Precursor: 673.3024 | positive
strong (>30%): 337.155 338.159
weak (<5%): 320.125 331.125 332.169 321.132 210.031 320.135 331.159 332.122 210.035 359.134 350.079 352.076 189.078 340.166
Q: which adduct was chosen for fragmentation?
[2M+H]+
Write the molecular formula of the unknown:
C20H20N2O3
Top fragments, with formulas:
337.155 C20H21N2O3+
Which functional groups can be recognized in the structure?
amide, benzene ring, furan
Title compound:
3-{[2-(6,7-dimethyl-1-benzofuran-3-yl)acetamido]methyl}benzamide
Putative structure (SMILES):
Cc1ccc2c(CC(=O)NCc3cccc(C(N)=O)c3)coc2c1C
MS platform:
Bruker timsTOF Pro 2
CE:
20 eV
CCS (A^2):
246.1
